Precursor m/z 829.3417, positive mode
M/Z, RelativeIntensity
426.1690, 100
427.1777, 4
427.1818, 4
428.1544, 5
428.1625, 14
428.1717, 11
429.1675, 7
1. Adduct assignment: [2M+Na]+
2. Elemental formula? C20H26ClN5O2
3. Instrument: Bruker timsTOF Pro 2
4. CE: 40 eV
